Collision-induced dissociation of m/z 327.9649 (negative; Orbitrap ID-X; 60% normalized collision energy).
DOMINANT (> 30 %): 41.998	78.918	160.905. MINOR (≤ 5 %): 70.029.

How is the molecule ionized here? [M-H]-. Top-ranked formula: C12H12BrNO3S. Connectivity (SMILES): c1coc(C(C)(O)CNC(=O)c2cc(Br)cs2)c1.
